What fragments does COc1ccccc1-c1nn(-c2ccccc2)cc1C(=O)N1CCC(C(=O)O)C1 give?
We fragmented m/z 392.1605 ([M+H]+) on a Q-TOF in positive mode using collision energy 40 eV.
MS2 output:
m/z,relative abundance (%)
130.0661,2
221.1083,3
249.1031,22
251.1191,4
261.0666,3
262.0745,58
277.0974,100
CCS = 198.8
